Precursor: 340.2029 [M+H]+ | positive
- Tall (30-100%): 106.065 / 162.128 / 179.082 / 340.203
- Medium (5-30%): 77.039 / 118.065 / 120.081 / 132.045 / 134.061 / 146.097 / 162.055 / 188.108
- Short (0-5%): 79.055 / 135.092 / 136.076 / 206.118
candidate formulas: C15H28F3N3S (+0.1 ppm), C20H25N3O2 (+2.8 ppm), C10H23F2N9O2 (+4.0 ppm); 29 CHNOPSFCl formulas within 10 ppm
formula: C20H25N3O2
fragments: 179.082 C9H11N2O2+; 162.128 C11H16N+; 106.065 C7H8N+
diagnostic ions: 77.039 = phenyl
smiles: CCc1c(C(=O)N2CC(C(C)C)c3ccccc32)[nH]c(C)c1C(N)=O
instrument: Bruker timsTOF Pro 2
collision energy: stepped 20/40/60 eV
ccs: 184.4
